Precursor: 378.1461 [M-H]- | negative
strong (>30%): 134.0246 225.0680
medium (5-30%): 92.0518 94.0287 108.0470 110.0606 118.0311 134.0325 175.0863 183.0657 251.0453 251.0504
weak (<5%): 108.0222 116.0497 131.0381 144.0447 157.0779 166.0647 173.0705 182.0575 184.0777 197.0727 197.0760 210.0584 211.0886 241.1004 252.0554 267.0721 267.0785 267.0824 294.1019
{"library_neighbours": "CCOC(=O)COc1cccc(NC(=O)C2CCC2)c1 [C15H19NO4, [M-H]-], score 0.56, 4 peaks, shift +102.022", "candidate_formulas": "C21H21N3O4 (+0.4 ppm), C13H22F5N3O4 (+0.9 ppm), C16H30ClN3OS2 (+3.9 ppm), C14H23F6N3S (+4.5 ppm), C17H25N5OS2 (+8.8 ppm); 92 CHNOPSFCl formulas within 10 ppm", "formula": "C21H21N3O4", "rdbe": "13", "smiles": "c1ccc(C(=O)Nc2cccc(OC)c2)cc1NC(=O)Cc1c(C)noc1C", "instrument": "Bruker timsTOF Pro 2", "collision_energy": "60 eV", "ccs": "200.6"}
